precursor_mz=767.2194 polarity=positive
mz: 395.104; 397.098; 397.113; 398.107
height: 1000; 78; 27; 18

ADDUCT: [2M+Na]+
NEUTRAL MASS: 372.1144
FORMULA: C19H20N2O4S
PRECURSOR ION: C38H40N4NaO8S2+
INSTRUMENT: Bruker timsTOF Pro 2
COLLISION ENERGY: 60 eV
CCS: 266.7
